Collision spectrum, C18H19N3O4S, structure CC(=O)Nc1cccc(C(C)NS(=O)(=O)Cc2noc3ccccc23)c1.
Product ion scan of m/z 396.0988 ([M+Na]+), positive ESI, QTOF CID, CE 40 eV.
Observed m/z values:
- over 30%: 120.0826,162.0917,185.0690
- 5 to 30%: 171.0627,184.0718,199.0844,396.0999
- up to 5%: 199.0900
